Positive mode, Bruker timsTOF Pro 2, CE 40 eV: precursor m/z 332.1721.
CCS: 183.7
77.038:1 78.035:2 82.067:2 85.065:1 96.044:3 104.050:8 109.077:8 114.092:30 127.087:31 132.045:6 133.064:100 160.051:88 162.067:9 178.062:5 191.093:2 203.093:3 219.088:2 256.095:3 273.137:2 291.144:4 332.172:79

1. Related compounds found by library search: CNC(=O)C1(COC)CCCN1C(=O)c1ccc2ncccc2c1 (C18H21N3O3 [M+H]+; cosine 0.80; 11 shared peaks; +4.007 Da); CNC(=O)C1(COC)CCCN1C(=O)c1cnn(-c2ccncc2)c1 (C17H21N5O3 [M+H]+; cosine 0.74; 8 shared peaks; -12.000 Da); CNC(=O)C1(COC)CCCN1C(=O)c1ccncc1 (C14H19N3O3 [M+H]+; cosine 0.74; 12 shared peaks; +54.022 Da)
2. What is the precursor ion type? [M+H]+
3. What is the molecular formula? C16H21N5O3
4. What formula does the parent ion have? C16H22N5O3+
5. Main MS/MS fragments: 162.067 C8H8N3O+, 160.051 C8H6N3O+, 127.087 C6H11N2O+, 114.092 C6H12NO+, 109.077 C6H9N2+
6. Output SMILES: CNC(=O)C1(COC)CCCN1C(=O)c1ccc2nnn(C)c2c1
